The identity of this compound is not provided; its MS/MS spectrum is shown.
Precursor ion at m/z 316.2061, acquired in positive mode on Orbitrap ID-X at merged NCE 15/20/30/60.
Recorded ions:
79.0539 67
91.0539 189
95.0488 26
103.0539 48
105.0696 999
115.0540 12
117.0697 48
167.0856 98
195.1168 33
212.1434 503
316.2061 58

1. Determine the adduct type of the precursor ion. [M+H]+
2. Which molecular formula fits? C23H25N
3. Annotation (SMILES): CC(NCCC(c1ccccc1)c1ccccc1)c1ccccc1
4. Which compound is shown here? fendiline
